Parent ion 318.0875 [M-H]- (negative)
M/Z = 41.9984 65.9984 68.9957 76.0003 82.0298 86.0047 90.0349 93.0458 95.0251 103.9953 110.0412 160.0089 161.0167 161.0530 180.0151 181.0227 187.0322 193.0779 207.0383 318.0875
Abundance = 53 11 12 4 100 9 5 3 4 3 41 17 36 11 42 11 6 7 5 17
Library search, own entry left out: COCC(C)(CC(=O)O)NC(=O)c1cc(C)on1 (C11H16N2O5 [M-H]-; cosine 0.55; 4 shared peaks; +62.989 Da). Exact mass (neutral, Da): 319.0944. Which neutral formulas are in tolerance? C8H19F2N5O2S2 (-0.1 ppm), C13H13F4N3O2 (+1.2 ppm), C11H23Cl2NO5 (-1.7 ppm), C11H24ClFNO2PS (+3.1 ppm); 32 CHNOPSFCl formulas within 5 ppm. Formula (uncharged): C13H13F4N3O2. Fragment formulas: 180.0151 C5H3F3N2O2-; 161.0167 C5H3F2N2O2-; 110.0412 C6H5FN-; 82.0298 C4H4NO-; 41.9984 CNO-. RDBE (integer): 7. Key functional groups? amide; urea; benzene ring; trifluoromethyl; aryl fluoride. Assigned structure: O=C(CN1CCN(c2ccc(F)cc2)C1=O)NCC(F)(F)F. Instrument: Orbitrap ID-X, MSn scans merged into one pseudo-MS2. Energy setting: stepped or merged NCE 20/30/40/60.
